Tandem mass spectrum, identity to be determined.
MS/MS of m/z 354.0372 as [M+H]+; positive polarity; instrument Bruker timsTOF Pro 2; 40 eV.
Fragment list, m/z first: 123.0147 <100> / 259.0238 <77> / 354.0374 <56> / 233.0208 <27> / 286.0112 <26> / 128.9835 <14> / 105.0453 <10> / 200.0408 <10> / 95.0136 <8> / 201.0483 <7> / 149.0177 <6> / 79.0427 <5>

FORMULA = C17H11N3O2S2
SMILES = O=C(Nc1sc(-c2cccnc2)nc1-c1cccs1)c1ccco1
